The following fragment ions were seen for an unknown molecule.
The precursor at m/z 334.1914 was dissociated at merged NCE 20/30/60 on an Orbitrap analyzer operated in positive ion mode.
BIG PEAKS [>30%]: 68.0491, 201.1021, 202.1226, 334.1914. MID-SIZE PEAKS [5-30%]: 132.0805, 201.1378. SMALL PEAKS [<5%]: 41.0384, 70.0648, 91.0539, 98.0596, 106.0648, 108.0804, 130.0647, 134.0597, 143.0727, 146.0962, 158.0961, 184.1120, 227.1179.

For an [M+H]+ ion, the uncharged species has mass 334.1914 - 1.0073 = 333.1841 Da.
Neutral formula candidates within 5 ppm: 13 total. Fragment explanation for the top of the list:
C21H23N3O 0.0 ppm, 100%
C11H21F2N9O +1.2 ppm, 98%
C18H24FN3O2 -3.4 ppm, 100%
Coverage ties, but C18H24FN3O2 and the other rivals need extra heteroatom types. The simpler C21H23N3O is right (0.0 ppm; RDBE 12).
Main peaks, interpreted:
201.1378 C13H17N2+, loss of C8H7NO
201.1021 C12H13N2O+, loss of C9H11N
184.1120 C13H14N+, loss of C8H10N2O
132.0805 C9H10N+, loss of C12H14N2O
68.0491 C4H6N+, loss of C17H18N2O
Putative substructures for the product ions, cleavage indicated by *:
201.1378 *NCC#CCN1CCc2ccccc2C1
201.1021 *CC#CCNC(=O)Nc1ccccc1C
184.1120 *CC#CCN1CCc2ccccc2C1
132.0805 *N1CCc2ccccc2C1
With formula C21H23N3O, the structure that explains the spectrum is Cc1ccccc1NC(=O)NCC#CCN1CCc2ccccc2C1.
